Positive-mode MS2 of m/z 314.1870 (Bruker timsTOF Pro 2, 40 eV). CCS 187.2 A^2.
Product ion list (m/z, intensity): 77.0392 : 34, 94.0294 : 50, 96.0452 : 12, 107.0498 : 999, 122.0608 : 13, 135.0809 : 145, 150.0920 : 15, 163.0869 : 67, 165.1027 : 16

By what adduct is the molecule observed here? [M+H]+
Monoisotopic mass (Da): 313.1790
Which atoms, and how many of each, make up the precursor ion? C18H24N3O2+
Peak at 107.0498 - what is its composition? C7H7O+
Diagnostic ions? 107.0498 = hydroxybenzyl, 77.0392 = phenyl
Determine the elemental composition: C18H23N3O2
What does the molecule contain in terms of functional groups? amide, benzene ring, pyrimidine
Annotated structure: CCOc1ccc(CNC(=O)c2cnc(C(C)C)nc2C)cc1
